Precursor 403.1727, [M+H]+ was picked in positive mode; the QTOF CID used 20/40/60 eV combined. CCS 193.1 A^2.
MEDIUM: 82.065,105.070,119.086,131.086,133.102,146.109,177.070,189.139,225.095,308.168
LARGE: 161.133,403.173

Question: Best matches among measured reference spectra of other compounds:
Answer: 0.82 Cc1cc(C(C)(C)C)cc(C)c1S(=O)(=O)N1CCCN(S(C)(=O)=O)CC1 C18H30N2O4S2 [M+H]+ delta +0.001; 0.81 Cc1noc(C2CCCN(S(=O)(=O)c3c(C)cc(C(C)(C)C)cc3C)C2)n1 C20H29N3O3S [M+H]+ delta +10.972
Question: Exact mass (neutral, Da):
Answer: 402.1647
Question: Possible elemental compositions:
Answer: C13H25F3N6O3S (-1.7 ppm), C18H30N2O4S2 (+1.8 ppm), C20H29Cl2FN2O (+3.3 ppm), C13H23ClF4N8 (-4.0 ppm); 130 CHNOPSFCl formulas within 10 ppm
Question: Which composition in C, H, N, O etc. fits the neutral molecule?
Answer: C18H30N2O4S2
Question: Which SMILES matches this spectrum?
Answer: CC(C)(C)c1cc(C)c(S(=O)(=O)N2CCC(NS(C)(=O)=O)CC2)c(C)c1
